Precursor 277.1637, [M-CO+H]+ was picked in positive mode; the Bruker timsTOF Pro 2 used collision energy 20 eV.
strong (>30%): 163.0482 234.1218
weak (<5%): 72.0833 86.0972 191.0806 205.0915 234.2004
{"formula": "C13H19F3N4O", "fragments": "234.1218 C10H15F3N3+, 163.0482 C6H6F3N2+", "smiles": "CCC1C(=O)NCCCN1Cc1cc(C(F)(F)F)nn1C"}
